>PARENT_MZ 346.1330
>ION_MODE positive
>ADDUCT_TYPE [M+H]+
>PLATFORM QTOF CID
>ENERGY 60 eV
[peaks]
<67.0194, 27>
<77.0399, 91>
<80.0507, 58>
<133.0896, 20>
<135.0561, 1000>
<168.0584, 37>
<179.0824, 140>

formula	C18H20ClN3O2
smiles	CC1Cc2c(C(=O)N3CCc4cccc(Cl)c4C3)n[nH]c2C(C)O1
